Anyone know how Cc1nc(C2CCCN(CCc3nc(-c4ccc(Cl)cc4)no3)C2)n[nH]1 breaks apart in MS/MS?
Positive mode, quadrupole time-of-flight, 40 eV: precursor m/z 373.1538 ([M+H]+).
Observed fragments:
# above 30% of base peak
179.130
# 5-30%
110.072 [C5H8N3+], 136.088 [C7H10N3+]
